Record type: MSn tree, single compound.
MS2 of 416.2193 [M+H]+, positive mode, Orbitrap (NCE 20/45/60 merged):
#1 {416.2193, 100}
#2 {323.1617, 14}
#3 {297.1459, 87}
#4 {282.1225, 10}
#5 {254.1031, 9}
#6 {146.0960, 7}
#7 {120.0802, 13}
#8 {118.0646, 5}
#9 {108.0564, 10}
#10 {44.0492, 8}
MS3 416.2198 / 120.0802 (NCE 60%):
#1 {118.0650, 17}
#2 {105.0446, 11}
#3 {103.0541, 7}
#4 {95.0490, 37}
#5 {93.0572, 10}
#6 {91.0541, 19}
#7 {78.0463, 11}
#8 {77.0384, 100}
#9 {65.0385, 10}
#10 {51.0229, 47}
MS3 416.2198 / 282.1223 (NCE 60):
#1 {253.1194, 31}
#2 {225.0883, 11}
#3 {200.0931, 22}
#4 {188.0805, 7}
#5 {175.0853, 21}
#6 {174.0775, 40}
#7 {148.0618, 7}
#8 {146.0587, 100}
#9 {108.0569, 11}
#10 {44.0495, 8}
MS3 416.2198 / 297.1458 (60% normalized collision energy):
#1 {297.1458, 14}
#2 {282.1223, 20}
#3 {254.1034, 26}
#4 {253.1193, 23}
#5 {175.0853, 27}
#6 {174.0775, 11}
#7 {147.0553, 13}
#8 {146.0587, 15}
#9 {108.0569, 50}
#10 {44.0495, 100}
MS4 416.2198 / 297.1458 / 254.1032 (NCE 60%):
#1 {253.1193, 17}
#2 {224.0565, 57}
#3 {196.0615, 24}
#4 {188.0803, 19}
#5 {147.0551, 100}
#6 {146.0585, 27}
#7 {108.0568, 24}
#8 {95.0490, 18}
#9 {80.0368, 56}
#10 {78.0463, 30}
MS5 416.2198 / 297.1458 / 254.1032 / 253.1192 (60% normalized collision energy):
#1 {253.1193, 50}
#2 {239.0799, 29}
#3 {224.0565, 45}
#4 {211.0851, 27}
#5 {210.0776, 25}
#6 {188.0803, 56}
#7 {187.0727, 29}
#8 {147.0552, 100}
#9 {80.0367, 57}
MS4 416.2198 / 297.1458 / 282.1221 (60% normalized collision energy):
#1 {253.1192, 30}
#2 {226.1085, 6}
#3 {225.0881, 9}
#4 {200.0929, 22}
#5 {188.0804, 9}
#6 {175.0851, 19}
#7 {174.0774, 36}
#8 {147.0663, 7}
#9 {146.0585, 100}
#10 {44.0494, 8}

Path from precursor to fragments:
C23H26N7O+, minus C15H16N6O gives C8H10N+
C23H26N7O+, minus C9H12N gives C14H14N6O+
C23H26N7O+, minus C8H9N gives C15H17N6O+, minus C2H5N gives C13H12N5O+
C23H26N7O+, minus C8H9N gives C15H17N6O+, minus CH3 gives C14H14N6O+
Question: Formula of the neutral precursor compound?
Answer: C23H25N7O
Question: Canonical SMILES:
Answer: COc1ccc(Nc2nc(N3CCN(c4ccccc4)CC3)c3cnn(C)c3n2)cc1
